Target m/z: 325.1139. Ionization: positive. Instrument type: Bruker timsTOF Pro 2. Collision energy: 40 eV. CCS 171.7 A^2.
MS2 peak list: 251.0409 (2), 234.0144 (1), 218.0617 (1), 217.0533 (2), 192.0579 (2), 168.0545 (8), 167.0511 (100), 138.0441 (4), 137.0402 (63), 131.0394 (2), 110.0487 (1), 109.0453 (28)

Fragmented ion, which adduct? [M+H]+. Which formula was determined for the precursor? C14H18FN4O2S+. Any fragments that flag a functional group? 109.0453 = fluorobenzyl. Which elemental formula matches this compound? C14H17FN4O2S. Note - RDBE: 8. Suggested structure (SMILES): COC(=O)c1cc(F)ccc1CSc1nnc(N)n1C(C)C.
